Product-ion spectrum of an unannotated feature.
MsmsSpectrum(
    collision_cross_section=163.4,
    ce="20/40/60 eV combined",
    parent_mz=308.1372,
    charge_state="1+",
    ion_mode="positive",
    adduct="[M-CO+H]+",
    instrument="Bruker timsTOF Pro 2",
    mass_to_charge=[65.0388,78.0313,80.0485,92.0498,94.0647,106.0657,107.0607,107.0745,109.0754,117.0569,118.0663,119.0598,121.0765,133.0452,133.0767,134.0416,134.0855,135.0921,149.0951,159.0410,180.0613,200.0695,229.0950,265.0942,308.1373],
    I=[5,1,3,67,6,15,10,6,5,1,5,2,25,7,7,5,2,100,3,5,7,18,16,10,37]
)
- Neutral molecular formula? C17H16F3N3O
- SMILES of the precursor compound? O=C1NCCN(Cc2ccccn2)C1c1ccccc1C(F)(F)F
